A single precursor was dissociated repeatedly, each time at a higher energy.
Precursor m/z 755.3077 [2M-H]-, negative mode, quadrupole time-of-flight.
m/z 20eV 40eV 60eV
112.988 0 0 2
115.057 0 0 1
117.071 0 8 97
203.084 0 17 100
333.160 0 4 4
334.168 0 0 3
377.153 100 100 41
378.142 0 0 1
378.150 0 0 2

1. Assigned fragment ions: 203.084 C11H11N2O2-, 117.071 C9H9-
2. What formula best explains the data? C22H22N2O4
3. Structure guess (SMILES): O=C(O)C1CN(C(=O)c2ccc(N3CCCC3=O)cc2)CC1c1ccccc1
